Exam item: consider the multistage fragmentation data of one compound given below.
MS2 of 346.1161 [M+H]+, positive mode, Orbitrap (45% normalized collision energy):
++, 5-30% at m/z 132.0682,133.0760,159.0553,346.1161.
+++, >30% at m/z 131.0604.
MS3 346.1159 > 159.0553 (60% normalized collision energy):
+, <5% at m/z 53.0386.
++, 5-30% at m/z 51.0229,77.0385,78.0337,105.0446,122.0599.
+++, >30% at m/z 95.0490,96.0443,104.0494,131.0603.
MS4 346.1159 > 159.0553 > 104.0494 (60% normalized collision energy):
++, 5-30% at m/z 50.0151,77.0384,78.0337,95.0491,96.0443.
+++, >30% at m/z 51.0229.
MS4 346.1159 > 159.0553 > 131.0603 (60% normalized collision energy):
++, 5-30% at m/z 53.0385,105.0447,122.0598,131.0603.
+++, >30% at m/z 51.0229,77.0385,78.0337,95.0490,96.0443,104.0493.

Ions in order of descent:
C18H15F3N3O+ -(C9H8F3N)-> C9H7N2O+ -(C2HNO)-> C7H6N+
C18H15F3N3O+ -(C9H8F3N)-> C9H7N2O+ -(CO)-> C8H7N2+
formula	C18H14F3N3O
smiles	c1cnc2[nH]cc(CC(=O)N3CCc4c3cccc4C(F)(F)F)c2c1
